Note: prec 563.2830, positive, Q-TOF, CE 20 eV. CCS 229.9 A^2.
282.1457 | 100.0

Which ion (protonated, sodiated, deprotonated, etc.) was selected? [2M+H]+
Which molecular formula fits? C13H19N3O4
Count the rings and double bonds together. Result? 6
